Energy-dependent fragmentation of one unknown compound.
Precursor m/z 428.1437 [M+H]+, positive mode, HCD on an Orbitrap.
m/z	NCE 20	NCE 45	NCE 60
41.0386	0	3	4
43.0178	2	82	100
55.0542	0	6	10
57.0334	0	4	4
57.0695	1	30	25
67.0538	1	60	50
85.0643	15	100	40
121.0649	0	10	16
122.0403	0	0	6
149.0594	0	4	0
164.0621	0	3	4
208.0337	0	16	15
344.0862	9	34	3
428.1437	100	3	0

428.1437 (C22H23FN3O3S+) rules the low-energy spectrum, and 43.0178 (C2H3O+) rules the high-energy one.
- What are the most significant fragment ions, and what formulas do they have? 344.0862 C17H15FN3O2S+; 208.0337 C9H7FN3S+; 121.0649 C8H9O+; 85.0643 C5H9O+; 67.0538 C5H7+; 57.0695 C4H9+; 43.0178 C2H3O+
- Identify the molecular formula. C22H22FN3O3S
- SMILES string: COc1cccc(C(=O)CSc2nnc(-c3ccc(F)cc3)n2CC2CCCO2)c1
